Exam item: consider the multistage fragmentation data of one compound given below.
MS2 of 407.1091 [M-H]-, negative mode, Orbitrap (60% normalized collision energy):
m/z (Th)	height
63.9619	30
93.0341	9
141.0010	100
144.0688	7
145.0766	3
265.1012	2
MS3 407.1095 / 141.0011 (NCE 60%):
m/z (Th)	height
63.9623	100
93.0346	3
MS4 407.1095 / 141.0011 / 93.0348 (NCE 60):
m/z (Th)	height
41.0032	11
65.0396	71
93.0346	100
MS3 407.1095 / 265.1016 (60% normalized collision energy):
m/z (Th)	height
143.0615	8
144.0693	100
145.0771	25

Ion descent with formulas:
C19H23N2O4S2-, minus C13H18N2O2S gives C6H5O2S-, minus OS gives C6H5O-
C19H23N2O4S2-, minus C6H6O2S gives C13H17N2O2S-
{"formula": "C19H24N2O4S2", "smiles": "CC(C)CS(=O)(=O)Nc1ccc2c(c1)CCCN2S(=O)(=O)c1ccccc1"}
